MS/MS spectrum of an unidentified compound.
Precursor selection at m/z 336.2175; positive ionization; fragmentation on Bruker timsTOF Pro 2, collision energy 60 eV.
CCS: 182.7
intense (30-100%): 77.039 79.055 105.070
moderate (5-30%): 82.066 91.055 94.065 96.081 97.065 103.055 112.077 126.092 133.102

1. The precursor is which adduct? [M+H]+
2. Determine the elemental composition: C19H29NO4
3. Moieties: alcohol; tertiary amine; benzene ring; morpholine
4. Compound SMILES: Cc1cc(C)cc(OCC(O)CN2CCOC3(CCOCC3)C2)c1
